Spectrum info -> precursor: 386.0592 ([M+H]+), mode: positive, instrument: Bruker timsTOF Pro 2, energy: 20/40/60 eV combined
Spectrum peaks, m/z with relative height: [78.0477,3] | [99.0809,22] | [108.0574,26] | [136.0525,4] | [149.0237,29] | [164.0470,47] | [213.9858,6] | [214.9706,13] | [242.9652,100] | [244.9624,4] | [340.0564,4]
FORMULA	C16H20BrNO5
GROUPS	carboxylic acid, amide, methoxy, benzene ring, aryl bromide
NAME	2-(3-bromo-4-methoxyphenyl)-2-[(3,5-dimethyloxolan-2-yl)formamido]acetic acid
SMILES	COc1ccc(C(NC(=O)C2OC(C)CC2C)C(=O)O)cc1Br
